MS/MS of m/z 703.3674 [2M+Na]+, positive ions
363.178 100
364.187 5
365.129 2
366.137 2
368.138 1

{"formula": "C19H24N4O2", "instrument": "Bruker timsTOF Pro 2", "collision_energy": "20 eV", "ccs": "254.4"}
